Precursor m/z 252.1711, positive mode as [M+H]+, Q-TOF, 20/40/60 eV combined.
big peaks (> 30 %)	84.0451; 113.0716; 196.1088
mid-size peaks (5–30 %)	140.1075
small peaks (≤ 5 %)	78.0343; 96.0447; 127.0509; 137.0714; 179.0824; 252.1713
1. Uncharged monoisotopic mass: 251.1634
2. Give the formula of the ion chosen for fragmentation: C13H22N3O2+
3. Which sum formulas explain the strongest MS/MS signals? 196.1088 C9H14N3O2+; 113.0716 C5H9N2O+; 84.0451 C4H6NO+
4. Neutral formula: C13H21N3O2
5. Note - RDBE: 5
6. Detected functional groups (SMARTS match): lactam; urea
7. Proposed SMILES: C1(NC(=O)N2CC(=C)C2)CC(=O)N(C(C)(C)C)C1
